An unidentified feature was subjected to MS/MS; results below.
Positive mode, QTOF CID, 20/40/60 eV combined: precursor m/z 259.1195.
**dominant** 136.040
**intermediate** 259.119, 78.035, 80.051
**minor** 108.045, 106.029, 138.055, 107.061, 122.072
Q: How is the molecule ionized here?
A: [M+H]+
Q: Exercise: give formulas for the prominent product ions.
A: 136.040 C7H6NO2+, 108.045 C6H6NO+, 106.029 C6H4NO+, 80.051 C5H6N+, 78.035 C5H4N+
Q: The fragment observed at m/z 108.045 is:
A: C6H6NO+
Q: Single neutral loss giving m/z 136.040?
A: C6H9N3
Q: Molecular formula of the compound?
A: C13H14N4O2
Q: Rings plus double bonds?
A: 9
Q: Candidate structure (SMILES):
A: [nH]1ncc2c1CCN(C(=O)c1cccnc1OC)C2
